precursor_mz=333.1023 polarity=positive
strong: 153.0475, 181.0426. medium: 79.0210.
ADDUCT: [M+Na]+
CANDIDATE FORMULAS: C15H16F2N2O3 (+0.6 ppm), C13H18F4N2S (+1.3 ppm), C20H19ClO (+2.1 ppm), C11H20F5O2P (+3.1 ppm), C10H17ClF2N6O (+3.3 ppm); 26 CHNOPSFCl formulas within 5 ppm
FORMULA: C15H16F2N2O3
PRECURSOR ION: C15H16F2N2NaO3+
RDBE: 8
SMILES: CCCNc1c(F)cc2c(=O)c(C(=O)O)cn(CC)c2c1F
INSTRUMENT: Orbitrap ID-X
COLLISION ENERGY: NCE 30%
